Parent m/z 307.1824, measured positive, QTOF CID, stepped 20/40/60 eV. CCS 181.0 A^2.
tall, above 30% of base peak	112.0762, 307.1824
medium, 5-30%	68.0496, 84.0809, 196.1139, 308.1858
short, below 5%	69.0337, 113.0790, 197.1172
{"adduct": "[M+H]+", "formula": "C17H23FN2O2", "smiles": "O=C(CC1CCNC1)N1CCC(Oc2cccc(F)c2)CC1", "name": "1-[4-(3-fluorophenoxy)piperidin-1-yl]-2-[(3S)-pyrrolidin-3-yl]ethan-1-one"}
